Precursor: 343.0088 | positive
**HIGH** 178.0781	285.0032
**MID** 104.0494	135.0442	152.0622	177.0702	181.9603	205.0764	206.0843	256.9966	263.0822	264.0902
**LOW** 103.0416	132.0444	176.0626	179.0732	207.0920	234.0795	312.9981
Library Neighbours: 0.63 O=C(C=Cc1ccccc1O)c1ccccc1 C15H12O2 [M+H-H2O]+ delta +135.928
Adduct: [M+H]+
Formula: C16H11BrN2O2
Precursor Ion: C16H12BrN2O2+
Fragments: 312.9981 C15H10BrN2O+; 285.0032 C14H10BrN2+; 264.0902 C16H12N2O2+; 263.0822 C16H11N2O2+; 234.0795 C15H10N2O+; 206.0843 C14H10N2+; 205.0764 C14H9N2+
Class: Organoheterocyclic compounds > Azoles > Pyrazoles
Smiles: c1ccc(Br)cc1-c1cc(-c2ccc3c(c2)OCO3)[nH]n1
Instrument: Orbitrap ID-X
Collision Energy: NCE 60%
